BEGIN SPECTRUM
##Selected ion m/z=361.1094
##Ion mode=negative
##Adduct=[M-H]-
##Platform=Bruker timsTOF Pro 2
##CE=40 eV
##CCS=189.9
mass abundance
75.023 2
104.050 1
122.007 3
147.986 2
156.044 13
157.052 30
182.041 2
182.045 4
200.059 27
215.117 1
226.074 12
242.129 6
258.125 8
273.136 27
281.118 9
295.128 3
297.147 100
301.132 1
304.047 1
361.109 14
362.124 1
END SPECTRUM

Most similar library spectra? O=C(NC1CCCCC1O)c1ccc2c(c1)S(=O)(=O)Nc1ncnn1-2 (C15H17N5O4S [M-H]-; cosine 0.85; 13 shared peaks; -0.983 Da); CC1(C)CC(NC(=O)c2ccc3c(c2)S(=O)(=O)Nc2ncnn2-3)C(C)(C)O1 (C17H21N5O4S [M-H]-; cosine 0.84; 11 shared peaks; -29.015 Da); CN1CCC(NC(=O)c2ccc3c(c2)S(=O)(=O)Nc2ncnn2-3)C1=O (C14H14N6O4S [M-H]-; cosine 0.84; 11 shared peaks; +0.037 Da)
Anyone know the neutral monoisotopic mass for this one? 362.1161
Proposed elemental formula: C15H18N6O3S
What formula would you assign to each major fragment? 297.147 C15H17N6O-, 226.074 C11H8N5O-, 200.059 C9H6N5O-, 157.052 C8H5N4-
Sum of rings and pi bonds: 10
SMILES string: CN1CCC(NC(=O)c2ccc3c(c2)S(=O)(=O)Nc2ncnn2-3)CC1
